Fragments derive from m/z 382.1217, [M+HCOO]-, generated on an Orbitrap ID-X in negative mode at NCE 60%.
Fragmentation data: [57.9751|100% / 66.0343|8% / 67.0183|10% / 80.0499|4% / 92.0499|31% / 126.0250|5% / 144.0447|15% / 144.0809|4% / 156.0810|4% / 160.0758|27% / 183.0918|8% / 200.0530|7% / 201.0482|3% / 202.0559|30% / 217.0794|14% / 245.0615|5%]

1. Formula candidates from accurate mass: C12H21F5NO2P (+1.5 ppm), C8H19ClF3N7O2 (-1.7 ppm), C11H23N5O3S2 (-2.2 ppm), C19H19N3OS (-4.1 ppm); 31 CHNOPSFCl formulas within 5 ppm
2. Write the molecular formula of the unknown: C19H19N3OS
3. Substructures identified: amide, benzene ring
4. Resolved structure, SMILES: CC1=C(C(=O)Nc2ccccc2)C(c2ccccc2)NC(=S)N1C
